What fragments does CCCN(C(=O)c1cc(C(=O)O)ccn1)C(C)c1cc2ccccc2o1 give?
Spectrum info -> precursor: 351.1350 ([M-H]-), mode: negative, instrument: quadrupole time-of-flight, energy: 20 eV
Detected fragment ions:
(143.0502, 68)[C10H7O-] (145.0653, 25)[C10H9O-] (162.0796, 97)[C9H10N2O-] (163.0880, 722)[C9H11N2O-] (201.1036, 82)[C12H13N2O-] (222.0564, 140) (264.0908, 44)[C16H12N2O2-] (307.1465, 183)[C19H19N2O2-] (351.1367, 1000)[C20H19N2O4-]
Ion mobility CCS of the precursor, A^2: 190.9
